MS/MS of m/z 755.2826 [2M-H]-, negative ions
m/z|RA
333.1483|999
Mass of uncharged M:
378.1440
What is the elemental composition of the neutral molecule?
C19H18N6O3
Please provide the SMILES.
O=C(O)c1cc(C(=O)N2CCN(c3ncccn3)CC2)n(-c2ccccc2)n1
Which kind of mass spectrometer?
Bruker timsTOF Pro 2
Collision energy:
40 eV
Collision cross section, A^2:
269.3
